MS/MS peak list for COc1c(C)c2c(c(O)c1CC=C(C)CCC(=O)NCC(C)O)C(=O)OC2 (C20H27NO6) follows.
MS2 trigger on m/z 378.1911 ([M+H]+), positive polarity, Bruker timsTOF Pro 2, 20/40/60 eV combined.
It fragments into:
major (above 30% of base peak): 159.0450 / 207.0662 / 303.1232 / 360.1817 | moderate (5-30%): 91.0546 / 103.0549 / 195.0662 / 275.1285 / 285.1127 / 378.1922 | minor (below 5%): 131.0497 / 177.0558
